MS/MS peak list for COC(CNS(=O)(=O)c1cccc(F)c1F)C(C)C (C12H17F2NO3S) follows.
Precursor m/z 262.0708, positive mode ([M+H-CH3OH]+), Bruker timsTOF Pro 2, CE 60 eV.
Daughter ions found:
# Minor (up to 5%)
69.0574 101.0200 127.0376 141.0267
# Moderate (5 to 30%)
61.0081 62.0157 63.0219 63.0242 74.0153 93.0139
# Major (over 30%)
113.0201
CCS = 151.3
